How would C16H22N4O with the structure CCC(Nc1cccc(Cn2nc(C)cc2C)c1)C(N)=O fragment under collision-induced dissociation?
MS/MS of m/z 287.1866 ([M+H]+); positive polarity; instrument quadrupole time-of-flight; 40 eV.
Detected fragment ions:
m=91.055;h=17 C7H7+
m=117.059;h=4
m=118.066;h=2
m=131.074;h=6 C9H9N+
m=132.082;h=20 C9H10N+
m=146.097;h=67 C10H12N+
m=147.105;h=100 C10H13N+
